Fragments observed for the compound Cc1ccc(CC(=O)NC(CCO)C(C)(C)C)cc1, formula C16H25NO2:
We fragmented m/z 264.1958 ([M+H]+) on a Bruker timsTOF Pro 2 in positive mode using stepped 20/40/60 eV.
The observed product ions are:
up to 5%: 114.1281 [C7H16N+] 69.0701 [C5H9+] 115.1120 [C7H15O+]
5 to 30%: 97.1013 [C7H13+] 246.1859 [C16H24NO+] 132.1387 [C7H18NO+] 77.0387 [C6H5+] 79.0542 [C6H7+] 86.0966 [C5H12N+] 103.0546 [C8H7+]
over 30%: 105.0702 [C8H9+] 150.0919 [C9H12NO+] 264.1965 [C16H26NO2+]
